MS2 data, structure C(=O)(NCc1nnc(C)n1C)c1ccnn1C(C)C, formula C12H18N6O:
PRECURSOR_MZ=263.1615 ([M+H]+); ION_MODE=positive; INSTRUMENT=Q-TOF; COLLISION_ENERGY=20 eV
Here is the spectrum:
|m/z|height|
|---|---|
|95.0250|9|
|110.0720|15|
|127.0986|12|
|137.0716|19|
|221.1152|100|
|263.1621|70|
